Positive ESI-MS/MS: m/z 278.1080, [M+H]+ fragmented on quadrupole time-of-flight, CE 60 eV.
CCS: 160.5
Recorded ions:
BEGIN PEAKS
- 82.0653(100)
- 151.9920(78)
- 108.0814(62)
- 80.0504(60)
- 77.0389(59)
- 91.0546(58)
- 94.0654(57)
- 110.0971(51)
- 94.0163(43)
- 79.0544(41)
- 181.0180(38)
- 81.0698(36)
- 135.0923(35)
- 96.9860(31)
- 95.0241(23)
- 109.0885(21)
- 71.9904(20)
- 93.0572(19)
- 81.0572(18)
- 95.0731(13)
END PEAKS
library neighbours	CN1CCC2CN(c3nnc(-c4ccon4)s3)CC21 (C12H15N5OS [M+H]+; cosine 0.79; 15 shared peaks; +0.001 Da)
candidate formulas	C7H18F2N3O4P (+1.5 ppm), C13H21Cl2NO (+2.5 ppm), C11H20ClN3OS (-3.0 ppm), C6H14F3N5O4 (+3.4 ppm), C12H15N5OS (+3.6 ppm); 26 CHNOPSFCl formulas within 10 ppm
formula	C12H15N5OS
rdbe	8
groups	secondary amine; pyrrolidine
name	1-[5-(1,2-oxazol-3-yl)-1,3,4-thiadiazol-2-yl]-1,7-diazaspiro[4.4]nonane
smiles	c1conc1-c1nnc(N2CCCC23CCNC3)s1
